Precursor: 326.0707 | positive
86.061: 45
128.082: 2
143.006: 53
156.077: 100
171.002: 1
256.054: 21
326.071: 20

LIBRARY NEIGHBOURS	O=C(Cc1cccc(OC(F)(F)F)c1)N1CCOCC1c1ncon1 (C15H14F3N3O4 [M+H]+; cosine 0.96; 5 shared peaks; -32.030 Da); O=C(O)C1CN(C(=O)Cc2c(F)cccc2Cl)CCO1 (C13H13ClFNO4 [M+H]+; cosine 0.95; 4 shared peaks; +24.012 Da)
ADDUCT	[M+H]+
FORMULA	C14H13ClFN3O3
FRAGMENTS	156.077 C6H10N3O2+; 143.006 C7H5ClF+; 86.061 C4H8NO+
RDBE	9
SMILES	O=C(Cc1c(F)cccc1Cl)N1CCOCC1c1ncon1
INSTRUMENT	Bruker timsTOF Pro 2
COLLISION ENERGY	20 eV
CCS	163.6
